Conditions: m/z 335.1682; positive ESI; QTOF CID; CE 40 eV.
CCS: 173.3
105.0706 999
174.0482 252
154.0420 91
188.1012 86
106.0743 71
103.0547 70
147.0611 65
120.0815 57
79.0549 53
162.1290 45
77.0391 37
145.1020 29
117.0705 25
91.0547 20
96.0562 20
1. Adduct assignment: [M+H]+
2. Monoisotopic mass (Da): 334.1605
3. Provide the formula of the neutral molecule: C17H20F2N4O
4. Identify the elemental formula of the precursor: C17H21F2N4O+
5. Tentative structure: C=CCN(CCc1ccccc1)C(=O)Nc1ccn(CC(F)F)n1
